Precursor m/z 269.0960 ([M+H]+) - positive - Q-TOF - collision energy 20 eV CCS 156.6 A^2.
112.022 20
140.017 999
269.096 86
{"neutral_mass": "268.0882", "formula": "C12H16N2O3S", "fragments": "140.017 C6H6NOS+", "smiles": "O=C(O)C1CCCN(C(=O)CCc2nccs2)C1"}
